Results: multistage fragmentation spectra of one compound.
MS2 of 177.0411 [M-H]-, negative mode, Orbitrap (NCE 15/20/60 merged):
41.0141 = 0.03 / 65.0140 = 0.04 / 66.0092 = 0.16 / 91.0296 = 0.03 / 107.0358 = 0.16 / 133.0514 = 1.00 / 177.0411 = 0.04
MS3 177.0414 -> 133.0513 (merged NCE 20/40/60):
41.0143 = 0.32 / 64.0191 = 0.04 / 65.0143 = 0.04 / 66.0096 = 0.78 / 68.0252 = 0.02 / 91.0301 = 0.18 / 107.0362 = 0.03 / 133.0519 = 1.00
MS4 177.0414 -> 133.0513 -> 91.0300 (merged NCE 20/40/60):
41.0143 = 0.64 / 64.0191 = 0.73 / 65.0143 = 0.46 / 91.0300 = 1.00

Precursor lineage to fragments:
C7H5N4O2- -(CO2)-> C6H5N4- -(CH2N2)-> C5H3N2-
{"formula": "C7H6N4O2", "smiles": "Cc1nc2ncnn2cc1C(=O)O"}
